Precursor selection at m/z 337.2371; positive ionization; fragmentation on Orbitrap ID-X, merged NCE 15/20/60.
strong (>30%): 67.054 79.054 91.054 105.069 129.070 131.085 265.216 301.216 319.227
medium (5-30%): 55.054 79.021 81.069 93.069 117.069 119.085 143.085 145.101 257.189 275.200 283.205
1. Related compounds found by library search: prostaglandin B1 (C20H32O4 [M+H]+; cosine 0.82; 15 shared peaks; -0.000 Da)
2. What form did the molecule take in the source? [M+H-H2O]+
3. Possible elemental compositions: C18H36F2O2S (-0.1 ppm), C20H34O5 (-0.7 ppm), C15H35ClN4O3 (+1.7 ppm), C17H35FO6 (-3.9 ppm); 13 CHNOPSFCl formulas within 5 ppm
4. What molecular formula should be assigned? C20H34O5
5. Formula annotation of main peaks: 301.216 C20H29O2+, 91.054 C7H7+, 67.054 C5H7+
6. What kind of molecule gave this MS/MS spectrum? Eicosanoids
7. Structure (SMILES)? C(=CCC1C(O)CC(O)C1C=CC(O)CCCCC)CCCC(=O)O
8. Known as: (Z)-7-[(1R,3R,5S)-3,5-dihydroxy-2-[(E,3S)-3-hydroxyoct-1-enyl]cyclopentyl]hept-5-enoic acid
9. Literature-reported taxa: Larix sibirica, Homo sapiens and 3 more
